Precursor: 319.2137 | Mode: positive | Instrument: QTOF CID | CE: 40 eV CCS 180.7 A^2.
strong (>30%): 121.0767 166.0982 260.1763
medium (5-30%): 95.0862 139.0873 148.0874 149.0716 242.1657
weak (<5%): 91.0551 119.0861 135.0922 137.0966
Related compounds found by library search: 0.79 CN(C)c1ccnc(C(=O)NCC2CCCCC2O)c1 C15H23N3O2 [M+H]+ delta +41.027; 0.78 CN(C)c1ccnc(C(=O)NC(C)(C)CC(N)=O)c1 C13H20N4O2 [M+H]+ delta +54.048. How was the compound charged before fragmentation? [M+H]+. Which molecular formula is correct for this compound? C17H26N4O2. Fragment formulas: 260.1763 C15H22N3O+; 242.1657 C15H20N3+; 166.0982 C8H12N3O+; 149.0716 C8H9N2O+; 121.0767 C7H9N2+. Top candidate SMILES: CN(C)c1ccnc(C(=O)NC(CC(N)=O)C2CCCCC2)c1. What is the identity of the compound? 3-cyclohexyl-3-{[4-(dimethylamino)pyridin-2-yl]formamido}propanamide.
